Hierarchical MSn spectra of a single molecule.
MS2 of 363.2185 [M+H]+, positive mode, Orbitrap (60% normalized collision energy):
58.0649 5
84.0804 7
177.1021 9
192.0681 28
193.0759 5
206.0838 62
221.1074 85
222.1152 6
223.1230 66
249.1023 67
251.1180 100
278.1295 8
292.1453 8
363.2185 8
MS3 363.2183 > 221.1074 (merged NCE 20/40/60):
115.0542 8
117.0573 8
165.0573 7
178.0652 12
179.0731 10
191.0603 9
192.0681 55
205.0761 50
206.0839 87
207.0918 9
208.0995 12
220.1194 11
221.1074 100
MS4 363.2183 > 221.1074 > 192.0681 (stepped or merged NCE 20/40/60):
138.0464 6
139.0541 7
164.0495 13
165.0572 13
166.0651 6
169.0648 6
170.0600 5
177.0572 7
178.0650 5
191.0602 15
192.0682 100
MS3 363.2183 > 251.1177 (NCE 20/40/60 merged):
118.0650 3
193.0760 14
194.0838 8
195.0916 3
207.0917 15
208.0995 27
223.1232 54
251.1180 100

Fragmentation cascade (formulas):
C22H27N4O+ -(C7H14N2O)-> C15H13N2+ -(C2H5)-> C13H8N2+
C22H27N4O+ -(C6H12N2)-> C16H15N2O+
Which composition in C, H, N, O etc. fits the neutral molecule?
C22H26N4O
Structure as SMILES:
CCc1ccc(-c2cn3cc(C(=O)N4CCCN(C)CC4)ccc3n2)cc1
Title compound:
1-[2-(4-ETHYLPHENYL)IMIDAZO[1,2-A]PYRIDINE-6-CARBONYL]-4-METHYL-1,4-DIAZEPANE
